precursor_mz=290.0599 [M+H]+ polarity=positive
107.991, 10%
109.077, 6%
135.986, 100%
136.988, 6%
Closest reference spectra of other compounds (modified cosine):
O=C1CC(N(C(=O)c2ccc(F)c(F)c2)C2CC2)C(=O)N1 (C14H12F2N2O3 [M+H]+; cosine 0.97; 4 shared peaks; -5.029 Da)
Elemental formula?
C13H11N3O3S
Any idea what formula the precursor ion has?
C13H12N3O3S+
Key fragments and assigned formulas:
135.986 C6H2NOS+; 109.077 C6H9N2+; 107.991 C5H2NS+
Suggested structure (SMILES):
N#Cc1csc(C(=O)N(C2CC2)C2CC(=O)NC2=O)c1
Which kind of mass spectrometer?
Bruker timsTOF Pro 2
Collision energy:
stepped 20/40/60 eV
Collision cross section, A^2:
165.5
